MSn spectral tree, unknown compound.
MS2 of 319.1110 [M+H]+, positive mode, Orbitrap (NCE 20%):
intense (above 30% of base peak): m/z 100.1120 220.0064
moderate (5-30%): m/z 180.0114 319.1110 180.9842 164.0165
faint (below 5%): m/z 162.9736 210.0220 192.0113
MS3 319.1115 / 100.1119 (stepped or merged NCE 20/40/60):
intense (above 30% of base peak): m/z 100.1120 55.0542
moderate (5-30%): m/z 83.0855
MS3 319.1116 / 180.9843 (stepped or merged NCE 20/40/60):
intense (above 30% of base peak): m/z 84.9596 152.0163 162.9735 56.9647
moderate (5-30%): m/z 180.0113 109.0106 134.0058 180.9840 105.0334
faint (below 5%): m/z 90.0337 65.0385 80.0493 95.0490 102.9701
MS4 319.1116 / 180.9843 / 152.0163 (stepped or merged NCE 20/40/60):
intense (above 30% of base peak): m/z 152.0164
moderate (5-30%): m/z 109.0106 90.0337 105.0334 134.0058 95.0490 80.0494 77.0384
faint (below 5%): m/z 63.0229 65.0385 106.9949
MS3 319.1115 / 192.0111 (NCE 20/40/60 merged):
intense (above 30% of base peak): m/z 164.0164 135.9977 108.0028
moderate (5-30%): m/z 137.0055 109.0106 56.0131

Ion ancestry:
C16H19N2O3S+, minus C10H5NO3S gives C6H14N+
C16H19N2O3S+, minus C7H13NO gives C9H6NO2S+
Q: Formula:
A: C16H18N2O3S
Q: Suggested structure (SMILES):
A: CC1CCCCN1C(=O)Cn1c(=O)sc2ccccc2c1=O
